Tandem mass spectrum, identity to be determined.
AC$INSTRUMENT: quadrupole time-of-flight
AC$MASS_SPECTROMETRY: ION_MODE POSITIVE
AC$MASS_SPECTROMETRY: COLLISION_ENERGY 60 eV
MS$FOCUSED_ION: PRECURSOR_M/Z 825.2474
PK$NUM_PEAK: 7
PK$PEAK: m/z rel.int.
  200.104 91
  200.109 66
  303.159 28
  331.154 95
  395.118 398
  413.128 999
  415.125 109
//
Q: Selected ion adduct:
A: [2M+H]+
Q: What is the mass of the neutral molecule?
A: 412.1205
Q: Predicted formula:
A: C20H20N4O4S
Q: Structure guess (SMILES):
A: Cc1cc(C(=O)O)cc(S(=O)(=O)Nc2cccc(-c3nnc4n3CCC4)c2)c1C
Q: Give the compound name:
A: 3,4-dimethyl-5-[(3-{5H,6H,7H-pyrrolo[2,1-c][1,2,4]triazol-3-yl}phenyl)sulfamoyl]benzoic acid
